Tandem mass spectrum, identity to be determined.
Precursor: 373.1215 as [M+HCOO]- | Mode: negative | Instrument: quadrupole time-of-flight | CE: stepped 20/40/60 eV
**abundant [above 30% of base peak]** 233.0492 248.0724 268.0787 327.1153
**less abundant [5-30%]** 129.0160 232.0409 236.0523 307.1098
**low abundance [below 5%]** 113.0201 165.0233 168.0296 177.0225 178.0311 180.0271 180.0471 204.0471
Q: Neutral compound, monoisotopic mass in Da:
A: 328.1235
Q: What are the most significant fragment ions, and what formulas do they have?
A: 327.1153 C15H17F2N2O4-; 307.1098 C15H16FN2O4-; 268.0787 C13H12F2NO3-; 248.0724 C13H11FNO3-; 129.0160 C6H3F2O-
Q: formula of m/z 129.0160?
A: C6H3F2O-
Q: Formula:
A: C15H18F2N2O4
Q: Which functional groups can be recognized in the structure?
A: amide, alcohol, methoxy, benzene ring, piperidine, aryl fluoride
Q: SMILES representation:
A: COc1c(F)ccc(F)c1C(=O)N1CCCC(O)(CC(N)=O)C1
